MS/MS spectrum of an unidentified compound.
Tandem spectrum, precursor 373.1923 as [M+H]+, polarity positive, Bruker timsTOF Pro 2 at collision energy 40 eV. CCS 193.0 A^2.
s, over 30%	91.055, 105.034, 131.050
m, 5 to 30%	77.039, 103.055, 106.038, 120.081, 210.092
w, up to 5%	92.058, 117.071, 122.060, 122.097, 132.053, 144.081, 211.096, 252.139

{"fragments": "131.050 C9H7O+, 105.034 C7H5O+, 91.055 C7H7+", "diagnostic_ions": "105.034 = benzoyl, 91.055 = benzyl/tropylium, 77.039 = phenyl", "formula": "C24H24N2O2", "rdbe": "14", "smiles": "CN(Cc1ccccc1)C(=O)CC(NC(=O)c1ccccc1)c1ccccc1"}
